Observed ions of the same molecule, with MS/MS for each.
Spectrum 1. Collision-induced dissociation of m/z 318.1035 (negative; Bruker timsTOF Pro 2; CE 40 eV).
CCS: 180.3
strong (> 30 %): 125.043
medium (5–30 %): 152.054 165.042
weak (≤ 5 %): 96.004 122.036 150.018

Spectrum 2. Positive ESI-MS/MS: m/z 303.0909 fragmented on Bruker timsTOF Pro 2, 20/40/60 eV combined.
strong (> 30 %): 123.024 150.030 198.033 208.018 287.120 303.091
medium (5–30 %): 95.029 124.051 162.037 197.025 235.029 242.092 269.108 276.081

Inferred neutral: 319.1108 from 318.1035 as [M-H]-; 319.1102 from 303.0909 as [M+H-NH3]+
1. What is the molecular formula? C14H17N5O2S
2. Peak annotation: from the [M+H-NH3]+ precursor, 235.029 C9H7N4O2S+; 162.037 C9H8NS+; 150.030 C6H4N3O2+; 124.051 C5H6N3O+
3. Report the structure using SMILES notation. Cn1cc(C(N)=O)c(NC(=O)c2scnc2C2CCCC2)n1
4. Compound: N-(4-carbamoyl-1-methyl-1H-pyrazol-3-yl)-4-cyclopentyl-1,3-thiazole-5-carboxamide
